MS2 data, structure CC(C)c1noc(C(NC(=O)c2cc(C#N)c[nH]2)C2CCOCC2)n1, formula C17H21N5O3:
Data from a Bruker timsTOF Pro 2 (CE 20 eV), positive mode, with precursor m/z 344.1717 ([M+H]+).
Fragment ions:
No.	m/z	abundance (%)	annotation
1	97.0654	13	C6H9O+
2	113.0722	7	C5H9N2O+
3	114.0922	100	C6H12NO+
4	119.0250	4	C6H3N2O+
5	179.1183	3	C10H15N2O+
6	209.1298	5	C11H17N2O2+
7	226.1554	55	C11H20N3O2+
8	232.1083	17	C12H14N3O2+
9	344.1716	36	C17H22N5O3+
Collision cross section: 188.8
